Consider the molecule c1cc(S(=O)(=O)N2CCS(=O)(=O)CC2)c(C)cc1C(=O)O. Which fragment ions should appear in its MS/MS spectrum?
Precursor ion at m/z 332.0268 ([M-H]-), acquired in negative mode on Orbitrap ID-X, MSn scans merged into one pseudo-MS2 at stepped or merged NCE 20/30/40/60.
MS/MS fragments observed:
strong (>30%): 78.986 [CH3O2S-] 288.036 [C11H14NO4S2-] 197.990 [C4H8NO4S2-] 63.962 [O2S-] 332.026 [C12H14NO6S2-]
medium (5-30%): 90.986 [C2H3O2S-] 105.002 [C3H5O2S-] 134.028 [C4H8NO2S-] 196.044 [C9H10NO2S-] 64.970 [HO2S-] 154.009 [C7H6O2S-] 170.028 [C7H8NO2S-]
weak (<5%): 155.017 [C7H7O2S-] 77.978 [CH2O2S-] 91.055 [C7H7-]
